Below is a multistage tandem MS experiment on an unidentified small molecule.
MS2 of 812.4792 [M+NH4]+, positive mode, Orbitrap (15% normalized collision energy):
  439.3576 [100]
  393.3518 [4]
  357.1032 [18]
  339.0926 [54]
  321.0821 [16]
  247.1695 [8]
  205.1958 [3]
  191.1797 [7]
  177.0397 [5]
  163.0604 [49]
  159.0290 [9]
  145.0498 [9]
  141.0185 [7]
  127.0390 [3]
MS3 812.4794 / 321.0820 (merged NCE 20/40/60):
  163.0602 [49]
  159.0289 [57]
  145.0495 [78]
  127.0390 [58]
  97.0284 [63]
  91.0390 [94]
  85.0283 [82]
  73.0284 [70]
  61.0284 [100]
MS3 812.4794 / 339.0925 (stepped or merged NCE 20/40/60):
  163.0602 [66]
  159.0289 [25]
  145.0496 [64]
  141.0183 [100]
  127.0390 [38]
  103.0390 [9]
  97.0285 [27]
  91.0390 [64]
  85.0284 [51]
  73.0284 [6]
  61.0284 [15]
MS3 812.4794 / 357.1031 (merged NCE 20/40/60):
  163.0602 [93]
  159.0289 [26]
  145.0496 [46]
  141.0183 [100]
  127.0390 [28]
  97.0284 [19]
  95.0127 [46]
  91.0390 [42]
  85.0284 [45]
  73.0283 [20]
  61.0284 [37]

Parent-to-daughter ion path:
C42H70NO14+, minus C30H53NO4 gives C12H17O10+
C42H70NO14+, minus C30H51NO3 gives C12H19O11+
C42H70NO14+, minus C30H49NO2 gives C12H21O12+
{"formula": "C42H66O14", "smiles": "CC1(C)CCC2(C(=O)O)CCC3(C)C(=CCC4C5(C)CCC(OC6OC(C(=O)O)C(O)C(OC7OC(CO)C(O)C(O)C7O)C6O)C(C)(C)C5CCC43C)C2C1", "name": "Calenduloside G"}
